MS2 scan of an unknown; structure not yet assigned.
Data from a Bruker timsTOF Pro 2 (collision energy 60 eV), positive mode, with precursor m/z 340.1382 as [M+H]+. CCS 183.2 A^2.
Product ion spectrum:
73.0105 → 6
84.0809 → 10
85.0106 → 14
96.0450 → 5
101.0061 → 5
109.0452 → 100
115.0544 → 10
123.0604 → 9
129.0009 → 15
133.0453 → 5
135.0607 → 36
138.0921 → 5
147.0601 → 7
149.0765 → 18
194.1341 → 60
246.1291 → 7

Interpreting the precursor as [M+H]+ gives M = 340.1382 - 1.0073, i.e. 339.1309 Da.
Searched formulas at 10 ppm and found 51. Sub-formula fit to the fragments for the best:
C15H16F3N5O +0.7 ppm, 92%
C17H22FNO3S +1.4 ppm, 100%
C11H23FN5O2PS +4.5 ppm, 93%
C10H19F2N7O2S +6.0 ppm, 93%
C17H19F2NO4 +8.0 ppm, 92%
Top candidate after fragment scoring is C17H22FNO3S at +1.4 ppm with RDBE 7.
Key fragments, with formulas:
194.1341 C12H17FN+, loss of C5H6O3S
149.0765 C10H10F+, loss of C7H13NO3S
135.0607 C9H8F+, loss of C8H15NO3S
129.0009 C5H5O2S+, loss of C12H18FNO
115.0544 C9H7+, loss of C8H16FNO3S
109.0452 C7H6F+, loss of C10H17NO3S; fluorobenzyl
84.0809 C5H10N+, loss of C12H13FO3S; tetrahydropyridinium (piperidine type)
For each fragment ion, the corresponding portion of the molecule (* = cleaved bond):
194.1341 *N1CCC(Cc2cccc(F)c2)CC1
109.0452 *Cc1cccc(F)c1
84.0809 *C1CCN(*)CC1
Note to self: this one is O=C(C1CCS(=O)(=O)C1)N1CCC(Cc2cccc(F)c2)CC1, C17H22FNO3S.
